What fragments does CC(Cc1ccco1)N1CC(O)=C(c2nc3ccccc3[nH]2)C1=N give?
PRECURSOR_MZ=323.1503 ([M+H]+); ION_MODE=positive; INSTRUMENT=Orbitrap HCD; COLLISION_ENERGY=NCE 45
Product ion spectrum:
81.0334(90%)|81.0697(39%)|109.0646(94%)|158.0711(86%)|215.0926(74%)|227.0925(92%)|241.1083(100%)|323.1497(24%)
